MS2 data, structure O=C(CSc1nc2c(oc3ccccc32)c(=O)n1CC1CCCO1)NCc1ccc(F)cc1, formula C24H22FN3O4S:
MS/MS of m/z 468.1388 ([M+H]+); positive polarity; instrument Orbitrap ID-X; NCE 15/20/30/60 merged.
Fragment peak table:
43.0178 55 C2H3O+
57.0698 27 C4H9+
67.0541 56 C5H7+
85.0646 111 C5H9O+
109.0448 90 C7H6F+
172.0397 84
190.0501 282
231.0228 169
259.0172 121 C12H7N2O3S+
343.0745 999 C17H15N2O4S+
468.1384 110 C24H23FN3O4S+
